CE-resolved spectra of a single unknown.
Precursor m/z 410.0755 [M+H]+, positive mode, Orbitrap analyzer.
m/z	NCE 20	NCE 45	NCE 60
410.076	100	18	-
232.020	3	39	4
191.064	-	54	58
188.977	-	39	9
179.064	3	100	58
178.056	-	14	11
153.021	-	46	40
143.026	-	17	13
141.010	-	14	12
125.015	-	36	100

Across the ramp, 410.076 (C18H21ClN3O2S2+) is the base peak at the low end and 125.015 (C7H6Cl+) at the high end.
Main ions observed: 232.020 C9H11ClNO2S+, 191.064 C10H11N2S+, 188.977 C7H6ClO2S+, 179.064 C9H11N2S+, 178.056 C9H10N2S+, 125.015 C7H6Cl+
Elemental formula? C18H20ClN3O2S2
In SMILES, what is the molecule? Cc1nn(CCNS(=O)(=O)c2cccc(Cl)c2C)c(C)c1-c1ccsc1
